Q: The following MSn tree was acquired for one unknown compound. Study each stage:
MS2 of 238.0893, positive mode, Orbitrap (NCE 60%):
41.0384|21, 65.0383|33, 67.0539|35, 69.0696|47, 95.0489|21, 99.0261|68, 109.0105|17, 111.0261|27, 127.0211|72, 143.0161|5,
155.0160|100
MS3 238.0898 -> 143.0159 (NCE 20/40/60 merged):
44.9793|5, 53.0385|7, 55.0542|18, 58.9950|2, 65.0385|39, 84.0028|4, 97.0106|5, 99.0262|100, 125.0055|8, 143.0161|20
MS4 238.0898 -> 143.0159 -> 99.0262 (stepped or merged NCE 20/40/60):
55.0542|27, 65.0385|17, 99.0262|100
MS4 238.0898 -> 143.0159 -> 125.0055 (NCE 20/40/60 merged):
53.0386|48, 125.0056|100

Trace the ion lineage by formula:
C12H16NO2S+ -(C6H9N)-> C6H7O2S+ -(CO2)-> C5H7S+
C12H16NO2S+ -(C6H9N)-> C6H7O2S+ -(H2O)-> C6H5OS+
{"adduct": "[M+H]+", "formula": "C12H15NO2S", "smiles": "O=C(O)c1cc2c(s1)CN(C1CCCC1)C2"}
